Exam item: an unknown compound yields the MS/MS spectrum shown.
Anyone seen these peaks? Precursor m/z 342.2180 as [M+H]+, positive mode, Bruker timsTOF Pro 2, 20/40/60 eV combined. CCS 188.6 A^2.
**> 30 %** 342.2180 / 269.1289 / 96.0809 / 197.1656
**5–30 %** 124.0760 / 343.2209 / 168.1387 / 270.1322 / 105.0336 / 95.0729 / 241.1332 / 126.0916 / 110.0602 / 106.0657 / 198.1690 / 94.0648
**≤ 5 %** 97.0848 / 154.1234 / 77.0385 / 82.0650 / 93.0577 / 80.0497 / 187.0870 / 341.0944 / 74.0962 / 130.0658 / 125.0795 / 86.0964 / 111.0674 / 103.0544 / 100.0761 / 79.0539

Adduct [M+H]+ -> M = 342.2180 - 1.0073 = 341.2107 Da
With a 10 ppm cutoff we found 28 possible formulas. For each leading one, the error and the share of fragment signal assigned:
C11H29FN7O2P +0.8 ppm, 62%
C20H27N3O2 +1.2 ppm, 84%
C15H27F4N3O +5.0 ppm, 62%
C13H24FN9O +5.7 ppm, 84%
Result: C20H27N3O2 (+1.2 ppm, RDBE 9). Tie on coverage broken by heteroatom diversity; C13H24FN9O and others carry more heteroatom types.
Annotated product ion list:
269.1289 C16H17N2O2+, loss of diethylamine (C4H11N)
197.1656 C11H21N2O+, loss of C9H7NO
168.1387 C10H18NO+, loss of C10H10N2O
124.0760 C7H10NO+, loss of C13H18N2O
96.0809 C6H10N+, loss of C14H18N2O2
Likely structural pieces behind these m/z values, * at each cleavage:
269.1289 *C(=O)C1CCN(Cc2cc(-c3ccccc3)on2)CC1
197.1656 *CN1CCC(C(=O)N(CC)CC)CC1
168.1387 *CCC(CC*)C(=O)N(CC)CC
124.0760 *CN1CCC(C(*)=O)CC1
This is N,N-diethyl-1-[(5-phenyl-1,2-oxazol-3-yl)methyl]piperidine-4-carboxamide (C20H27N3O2): CCN(CC)C(=O)C1CCN(Cc2cc(-c3ccccc3)on2)CC1
